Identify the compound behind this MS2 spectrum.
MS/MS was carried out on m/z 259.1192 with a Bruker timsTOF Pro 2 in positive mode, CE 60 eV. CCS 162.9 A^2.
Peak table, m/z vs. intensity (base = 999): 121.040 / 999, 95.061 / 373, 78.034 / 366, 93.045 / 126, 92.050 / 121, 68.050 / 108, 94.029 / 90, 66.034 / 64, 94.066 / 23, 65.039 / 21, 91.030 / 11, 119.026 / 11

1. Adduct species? [M+H]+
2. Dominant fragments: 121.040 C6H5N2O+; 95.061 C5H7N2+; 78.034 C5H4N+
3. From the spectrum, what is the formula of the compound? C13H14N4O2
4. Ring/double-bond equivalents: 9
5. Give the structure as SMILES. COc1ncccc1CNC(=O)Nc1cccnc1
